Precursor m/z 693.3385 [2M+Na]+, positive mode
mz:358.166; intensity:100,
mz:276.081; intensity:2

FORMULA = C19H21N5O
PRECURSOR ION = C38H42N10NaO2+
INSTRUMENT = Bruker timsTOF Pro 2
COLLISION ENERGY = 60 eV
CCS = 285.5
